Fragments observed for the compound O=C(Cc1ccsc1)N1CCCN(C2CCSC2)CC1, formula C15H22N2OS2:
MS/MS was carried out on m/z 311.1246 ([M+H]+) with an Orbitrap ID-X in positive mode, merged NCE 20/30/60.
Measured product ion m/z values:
311.1246(100) [C15H23N2OS2+] | 87.0260(94) [C4H7S+] | 182.0633(23) [C9H12NOS+] | 97.0103(15) [C5H5S+] | 187.1261(14) [C9H19N2S+] | 225.1056(13) [C11H17N2OS+] | 44.9792(13) [CHS+] | 101.1070(8) [C5H13N2+]
